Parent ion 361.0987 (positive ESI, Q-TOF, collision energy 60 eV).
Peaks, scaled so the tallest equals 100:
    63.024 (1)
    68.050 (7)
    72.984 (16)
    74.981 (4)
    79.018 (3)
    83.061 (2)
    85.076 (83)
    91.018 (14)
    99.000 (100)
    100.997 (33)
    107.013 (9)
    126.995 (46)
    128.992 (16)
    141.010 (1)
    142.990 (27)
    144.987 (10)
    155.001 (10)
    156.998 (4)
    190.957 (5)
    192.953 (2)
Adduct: [M+H]+
Formula: C15H21ClN2O4S
Groups: amide; sulfonamide; benzene ring; piperazine; aryl chloride
Smiles: CCCOc1cc(S(=O)(=O)N2CCN(C(C)=O)CC2)ccc1Cl
